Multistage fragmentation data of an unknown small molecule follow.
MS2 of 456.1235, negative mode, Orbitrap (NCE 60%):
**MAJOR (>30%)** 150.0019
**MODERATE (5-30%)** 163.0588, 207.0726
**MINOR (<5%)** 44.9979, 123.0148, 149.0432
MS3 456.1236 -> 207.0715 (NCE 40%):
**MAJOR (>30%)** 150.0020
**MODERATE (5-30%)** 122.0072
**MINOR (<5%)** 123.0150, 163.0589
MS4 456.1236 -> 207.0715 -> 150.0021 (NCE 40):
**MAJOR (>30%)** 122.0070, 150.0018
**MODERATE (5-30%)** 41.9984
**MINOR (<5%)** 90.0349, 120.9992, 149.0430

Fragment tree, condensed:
C22H22N3O6S- -(C11H9N2O5)-> C11H13NOS- -(C4H9)-> C7H4NOS-
Q: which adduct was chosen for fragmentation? [M+HCOO]-. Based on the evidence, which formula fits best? C21H21N3O4S. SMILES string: CCCCC(=O)Nc1ccc(SCc2nnc(-c3ccc4c(c3)OCO4)o2)cc1. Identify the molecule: N-[4-({[5-(2H-1,3-BENZODIOXOL-5-YL)-1,3,4-OXADIAZOL-2-YL]METHYL}SULFANYL)PHENYL]PENTANAMIDE.
